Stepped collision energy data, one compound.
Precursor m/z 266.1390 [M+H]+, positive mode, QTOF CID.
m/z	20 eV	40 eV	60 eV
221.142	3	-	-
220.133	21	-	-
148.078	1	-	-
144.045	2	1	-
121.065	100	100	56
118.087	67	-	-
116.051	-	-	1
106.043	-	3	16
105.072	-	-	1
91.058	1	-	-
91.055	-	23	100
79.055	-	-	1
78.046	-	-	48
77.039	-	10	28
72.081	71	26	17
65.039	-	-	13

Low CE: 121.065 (C8H9O+) most intense. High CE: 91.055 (C7H7+) most intense.
Q: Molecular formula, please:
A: C14H19NO4
Q: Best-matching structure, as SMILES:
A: COc1cccc(CC(=O)NC(C(=O)O)C(C)C)c1
